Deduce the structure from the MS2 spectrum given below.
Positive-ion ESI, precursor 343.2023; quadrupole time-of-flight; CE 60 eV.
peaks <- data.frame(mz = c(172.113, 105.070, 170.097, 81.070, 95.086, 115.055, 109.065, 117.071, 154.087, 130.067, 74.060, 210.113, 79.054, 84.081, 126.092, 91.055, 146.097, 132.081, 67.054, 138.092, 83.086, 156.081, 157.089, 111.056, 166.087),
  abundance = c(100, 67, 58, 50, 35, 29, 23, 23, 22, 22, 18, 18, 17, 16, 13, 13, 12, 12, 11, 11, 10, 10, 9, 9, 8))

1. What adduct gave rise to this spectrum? [M+H]+
2. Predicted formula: C20H26N2O3
3. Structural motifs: imide; alcohol; tertiary amine; benzene ring
4. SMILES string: O=C1CC2(CCCC2)C(=O)N1CC(O)CN1CCc2ccccc2C1
